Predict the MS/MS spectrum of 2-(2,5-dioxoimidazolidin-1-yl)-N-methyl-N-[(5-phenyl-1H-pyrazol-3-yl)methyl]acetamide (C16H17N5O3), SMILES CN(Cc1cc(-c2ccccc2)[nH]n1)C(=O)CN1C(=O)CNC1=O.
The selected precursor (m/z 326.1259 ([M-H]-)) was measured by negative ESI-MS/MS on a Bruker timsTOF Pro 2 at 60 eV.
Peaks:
{83.0254 : 319, 84.0090 : 44, 85.0412 : 274, 87.0566 : 266, 94.0289 : 35, 99.0192 : 74, 111.0195 : 118, 113.0356 : 999, 139.0133 : 100, 139.0174 : 29, 157.0758 : 29, 194.0742 : 29}
CCS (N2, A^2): 177.9
